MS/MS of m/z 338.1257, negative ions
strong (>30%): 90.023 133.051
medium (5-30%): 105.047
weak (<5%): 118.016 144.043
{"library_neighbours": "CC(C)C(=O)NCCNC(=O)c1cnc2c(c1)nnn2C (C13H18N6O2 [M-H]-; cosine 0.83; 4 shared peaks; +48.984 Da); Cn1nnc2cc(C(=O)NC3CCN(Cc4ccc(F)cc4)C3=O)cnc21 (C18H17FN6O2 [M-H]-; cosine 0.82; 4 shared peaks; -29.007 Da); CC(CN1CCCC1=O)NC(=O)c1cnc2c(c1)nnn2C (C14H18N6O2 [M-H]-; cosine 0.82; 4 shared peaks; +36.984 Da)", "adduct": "[M-H]-", "formula": "C17H17N5O3", "groups": "amide, benzene ring, pyridine", "smiles": "Cn1nnc2cc(C(=O)NCc3ccc4c(c3)OCCCO4)cnc21", "instrument": "Bruker timsTOF Pro 2", "collision_energy": "40 eV", "ccs": "189.9"}
